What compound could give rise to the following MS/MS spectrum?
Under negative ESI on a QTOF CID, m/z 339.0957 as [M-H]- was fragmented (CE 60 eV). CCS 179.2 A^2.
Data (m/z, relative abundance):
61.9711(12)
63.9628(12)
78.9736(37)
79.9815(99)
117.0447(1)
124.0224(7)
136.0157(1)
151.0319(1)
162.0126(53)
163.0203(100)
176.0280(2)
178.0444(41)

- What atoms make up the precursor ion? C14H19N4O2S2-
- Which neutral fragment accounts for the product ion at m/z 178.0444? C6H11NO2S
- Elemental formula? C14H20N4O2S2
- Detected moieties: sulfonamide; thiophene; pyrimidine
- Known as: rac-[(1R,3S)-3-({6-ethylthieno[2,3-d]pyrimidin-4-yl}amino)cyclopentyl]methanesulfonamide
- Top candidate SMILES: CCc1cc2c(NC3CCC(CS(N)(=O)=O)C3)ncnc2s1
